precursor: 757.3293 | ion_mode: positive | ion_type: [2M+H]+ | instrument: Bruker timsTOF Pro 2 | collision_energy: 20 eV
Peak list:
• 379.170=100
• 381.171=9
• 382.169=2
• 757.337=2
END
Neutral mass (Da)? 378.1613
What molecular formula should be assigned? C19H26N2O4S
Precursor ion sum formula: C38H53N4O8S2+
